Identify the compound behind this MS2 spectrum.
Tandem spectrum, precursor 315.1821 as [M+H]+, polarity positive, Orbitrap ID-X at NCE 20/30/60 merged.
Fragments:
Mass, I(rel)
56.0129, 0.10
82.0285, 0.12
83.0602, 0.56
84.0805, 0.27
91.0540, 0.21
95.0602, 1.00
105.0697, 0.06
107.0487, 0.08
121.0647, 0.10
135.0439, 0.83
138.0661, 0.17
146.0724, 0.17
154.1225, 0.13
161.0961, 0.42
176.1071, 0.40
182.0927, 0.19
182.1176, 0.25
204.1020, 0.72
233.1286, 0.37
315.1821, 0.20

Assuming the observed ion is [M+H]+, M is 315.1821 - 1.0073 = 314.1748 Da.
The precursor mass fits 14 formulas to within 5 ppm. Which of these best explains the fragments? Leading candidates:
C17H22N4O2 +1.7 ppm, 100%
C14H23FN4O3 -1.9 ppm, 82%
C15H27N2O3P -3.5 ppm, 76%
C12H23ClN8 +4.5 ppm, 85%
m/z 82.0285: C4H4NO+ (C17H22N4O2); unassigned (C12H23ClN8).
Chosen: C17H22N4O2. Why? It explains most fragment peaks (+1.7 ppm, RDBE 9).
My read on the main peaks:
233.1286 C13H17N2O2+, loss of C4H6N2
204.1020 C12H14NO2+, loss of C5H9N3
176.1071 C11H14NO+, loss of C6H9N3O
161.0961 C11H13O+, loss of C6H10N4O
95.0602 C5H7N2+, loss of C12H16N2O2
91.0540 C7H7+, loss of C10H16N4O2; benzyl/tropylium
83.0602 C4H7N2+, loss of C13H16N2O2
Substructure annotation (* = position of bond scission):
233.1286 *CNC(=O)N1CCCC1c1cccc(OC)c1
204.1020 *C(=O)N1CCCC1c1cccc(OC)c1
176.1071 *N1CCCC1c1cccc(OC)c1
161.0961 *CCCC(*)c1cccc(OC)c1
With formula C17H22N4O2, the structure that explains the spectrum is N(Cc1cnn(C)c1)C(=O)N1CCCC1c1cccc(OC)c1.
